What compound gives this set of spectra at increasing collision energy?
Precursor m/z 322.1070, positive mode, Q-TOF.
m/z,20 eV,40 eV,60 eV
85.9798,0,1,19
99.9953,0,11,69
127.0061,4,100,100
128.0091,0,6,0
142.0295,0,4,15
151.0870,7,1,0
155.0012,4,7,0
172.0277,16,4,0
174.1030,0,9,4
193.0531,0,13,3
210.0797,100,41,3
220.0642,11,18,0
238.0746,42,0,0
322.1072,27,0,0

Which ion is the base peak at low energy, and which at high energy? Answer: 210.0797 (C10H13ClN3+) and 127.0061 (C5H4ClN2+), respectively.
What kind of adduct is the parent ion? [M+H]+. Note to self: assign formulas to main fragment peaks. 238.0746 C11H13ClN3O+, 220.0642 C11H11ClN3+, 210.0797 C10H13ClN3+, 172.0277 C6H7ClN3O+, 127.0061 C5H4ClN2+. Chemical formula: C14H16ClN5O2. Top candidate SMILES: c1(Cl)cnc(C)nc1C(=O)NC1CCCC1Oc1cn[nH]c1.
